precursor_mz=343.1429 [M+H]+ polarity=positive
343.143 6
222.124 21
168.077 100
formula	C14H22N4O4S
fragments	222.124 C11H16N3O2+, 168.077 C7H10N3O2+
smiles	Cn1cc(N2CCC(NS(=O)(=O)C3CC3)CC2)c(=O)n(C)c1=O
instrument	Orbitrap ID-X
collision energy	NCE 30%
